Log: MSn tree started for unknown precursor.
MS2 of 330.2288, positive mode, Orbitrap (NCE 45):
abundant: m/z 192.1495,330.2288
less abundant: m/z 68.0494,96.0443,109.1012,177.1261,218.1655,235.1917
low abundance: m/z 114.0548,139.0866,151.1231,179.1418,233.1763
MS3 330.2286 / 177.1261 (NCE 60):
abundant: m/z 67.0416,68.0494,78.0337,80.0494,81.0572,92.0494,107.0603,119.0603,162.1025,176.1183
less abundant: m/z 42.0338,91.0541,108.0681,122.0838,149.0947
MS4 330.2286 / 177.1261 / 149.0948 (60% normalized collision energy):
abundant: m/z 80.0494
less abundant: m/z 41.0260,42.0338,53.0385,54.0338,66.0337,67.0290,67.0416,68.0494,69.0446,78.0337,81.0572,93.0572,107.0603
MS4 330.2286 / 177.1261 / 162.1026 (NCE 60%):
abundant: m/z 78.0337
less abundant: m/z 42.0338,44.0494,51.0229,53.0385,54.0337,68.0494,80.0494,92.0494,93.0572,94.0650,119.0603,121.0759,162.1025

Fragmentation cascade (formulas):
C18H28N5O+, minus C8H13N2O gives C10H15N3+, minus C2H4 gives C8H11N3+
C18H28N5O+, minus C8H13N2O gives C10H15N3+, minus CH3 gives C9H12N3+
Q: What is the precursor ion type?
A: [M+H]+
Q: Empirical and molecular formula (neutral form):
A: C18H27N5O
Q: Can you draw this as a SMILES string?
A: Cc1nc(N2CCN(Cc3coc(C)n3)CC2)cc(C(C)(C)C)n1
